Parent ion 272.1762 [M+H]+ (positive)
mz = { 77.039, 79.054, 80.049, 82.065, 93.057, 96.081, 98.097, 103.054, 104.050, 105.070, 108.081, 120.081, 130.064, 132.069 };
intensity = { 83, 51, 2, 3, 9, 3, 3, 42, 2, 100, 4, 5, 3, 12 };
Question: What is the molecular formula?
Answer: C16H21N3O
Question: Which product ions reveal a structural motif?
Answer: 77.039 = phenyl
Question: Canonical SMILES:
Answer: Cc1ccccc1Cc1noc(C2CCNC(C)C2)n1
Question: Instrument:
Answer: Bruker timsTOF Pro 2
Question: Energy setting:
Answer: 60 eV
Question: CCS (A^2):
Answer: 159.7
